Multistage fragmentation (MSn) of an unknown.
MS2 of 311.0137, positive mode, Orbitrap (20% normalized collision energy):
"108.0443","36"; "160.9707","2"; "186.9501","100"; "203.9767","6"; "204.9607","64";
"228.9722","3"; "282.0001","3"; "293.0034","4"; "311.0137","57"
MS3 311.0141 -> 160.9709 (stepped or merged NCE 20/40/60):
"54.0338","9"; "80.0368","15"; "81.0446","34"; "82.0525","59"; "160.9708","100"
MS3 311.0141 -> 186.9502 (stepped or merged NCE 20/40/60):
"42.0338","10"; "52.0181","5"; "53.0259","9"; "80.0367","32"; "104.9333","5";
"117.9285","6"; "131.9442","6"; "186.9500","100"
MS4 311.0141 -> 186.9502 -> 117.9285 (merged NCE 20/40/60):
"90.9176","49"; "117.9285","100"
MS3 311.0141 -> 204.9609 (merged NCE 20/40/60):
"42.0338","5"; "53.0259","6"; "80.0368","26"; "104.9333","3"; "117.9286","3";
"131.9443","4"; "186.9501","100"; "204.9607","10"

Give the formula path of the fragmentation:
C11H12BrN4O2+ -(C7H6N2O2)-> C4H6BrN2+
C11H12BrN4O2+ -(C6H8N2O)-> C5H4BrN2O+
In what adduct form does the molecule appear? [M+H]+. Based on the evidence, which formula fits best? C11H11BrN4O2. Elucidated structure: Cc1ccc(C=NNC(=O)c2c(Br)cnn2C)o1.
